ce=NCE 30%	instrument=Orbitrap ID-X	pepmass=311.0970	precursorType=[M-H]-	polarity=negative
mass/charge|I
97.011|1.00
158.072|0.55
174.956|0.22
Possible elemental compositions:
C16H16N4OS (-0.7 ppm), C10H15F3N4O4 (-0.8 ppm), C11H19F2N2O4P (-2.5 ppm), C11H16F4N4S (+3.5 ppm); 25 CHNOPSFCl formulas within 5 ppm
Elemental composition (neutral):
C16H16N4OS
Which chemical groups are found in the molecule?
amide; pyridine; thiophene; pyrazole
Predicted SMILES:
Cn1nc(-c2ccncc2)cc1CNC(=O)Cc1cccs1
